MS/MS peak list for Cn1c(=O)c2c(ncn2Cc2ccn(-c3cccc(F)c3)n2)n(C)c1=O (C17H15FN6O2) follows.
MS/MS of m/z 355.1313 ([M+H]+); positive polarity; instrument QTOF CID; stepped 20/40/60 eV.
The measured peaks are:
m/z 95.030/7[C6H4F+] 128.050/2[C9H6N+] 134.040/10 135.048/11 148.056/10 175.067/100[C10H8FN2+] 355.132/16[C17H16FN6O2+]
